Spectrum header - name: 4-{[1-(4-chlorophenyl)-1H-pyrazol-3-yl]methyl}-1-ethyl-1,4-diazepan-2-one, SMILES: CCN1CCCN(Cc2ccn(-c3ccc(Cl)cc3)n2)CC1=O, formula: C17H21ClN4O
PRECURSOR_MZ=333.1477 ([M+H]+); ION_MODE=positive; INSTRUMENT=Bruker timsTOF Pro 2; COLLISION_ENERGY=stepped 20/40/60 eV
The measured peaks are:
{"MZ": [72.0815, 86.0970, 111.0003, 128.0509, 129.0583, 138.0115, 150.0119, 151.0193, 155.0614, 156.0690, 164.0273, 191.0381, 234.0798, 248.0957, 305.1535, 333.1479], "intensity": [2, 3, 5, 2, 6, 2, 5, 7, 6, 11, 4, 100, 13, 12, 13, 14], "annotation": ["C4H10N+", "C5H12N+", "C6H4Cl+", "C9H6N+", "", "", "", "", "", "C10H8N2+", "", "C10H8ClN2+", "C12H13ClN3+", "C13H15ClN3+", "C16H22ClN4+", "C17H22ClN4O+"]}
